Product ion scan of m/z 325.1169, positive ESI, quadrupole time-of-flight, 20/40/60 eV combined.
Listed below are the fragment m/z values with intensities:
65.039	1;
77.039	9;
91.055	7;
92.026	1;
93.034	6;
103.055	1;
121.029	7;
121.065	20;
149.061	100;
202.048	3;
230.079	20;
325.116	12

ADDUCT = [M+H]+
FORMULA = C16H15F3N2O2
SMILES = c1ccc(C(=O)N(CC(F)(F)F)c2ccccn2)cc1OCC
